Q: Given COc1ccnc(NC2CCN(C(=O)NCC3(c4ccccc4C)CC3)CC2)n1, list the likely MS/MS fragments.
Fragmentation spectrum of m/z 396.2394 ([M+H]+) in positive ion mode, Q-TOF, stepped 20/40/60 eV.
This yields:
mz	RelativeIntensity	Annotation
396.240	100	C22H30N5O2+
252.146	5	C11H18N5O2+
235.120	80	C11H15N4O2+
209.140	11	C10H17N4O+
207.089	3	C9H11N4O2+
192.114	3	C10H14N3O+
164.083	10	C8H10N3O+
152.046	2
145.102	5	C11H13+
126.067	29	C5H8N3O+
117.070	11	C9H9+
115.055	4	C9H7+
109.040	5	C5H5N2O+
84.081	9	C5H10N+
CCS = 188.6
